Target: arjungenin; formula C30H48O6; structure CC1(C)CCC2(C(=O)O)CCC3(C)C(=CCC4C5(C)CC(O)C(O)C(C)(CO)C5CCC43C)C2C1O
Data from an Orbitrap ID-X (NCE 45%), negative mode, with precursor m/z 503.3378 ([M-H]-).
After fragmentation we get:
(379.300;7) | (401.288;7) | (403.299;7) | (409.312;100) | (419.295;9) | (421.311;46) | (441.339;32) | (453.302;40) | (457.332;13) | (473.328;18) | (485.328;17) | (503.339;51)
